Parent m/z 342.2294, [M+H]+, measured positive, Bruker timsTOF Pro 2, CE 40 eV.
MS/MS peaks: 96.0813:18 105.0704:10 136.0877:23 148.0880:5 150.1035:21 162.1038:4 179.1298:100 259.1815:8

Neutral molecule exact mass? 341.2216
Can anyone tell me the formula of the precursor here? C19H28N5O+
Which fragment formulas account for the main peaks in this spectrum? 179.1298 C9H15N4+; 150.1035 C8H12N3+; 136.0877 C7H10N3+; 105.0704 C8H9+; 96.0813 C6H10N+
What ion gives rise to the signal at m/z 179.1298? C9H15N4+
Loss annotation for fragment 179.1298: C10H13NO
Formula: C19H27N5O
RDBE: 9
Functional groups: amide; tertiary amine; benzene ring; piperidine
Elucidated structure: Cc1nc(C2CCCCN2CC(=O)N(C)Cc2ccccc2C)n[nH]1
Best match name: N-methyl-2-[2-(5-methyl-1H-1,2,4-triazol-3-yl)piperidin-1-yl]-N-[(2-methylphenyl)methyl]acetamide
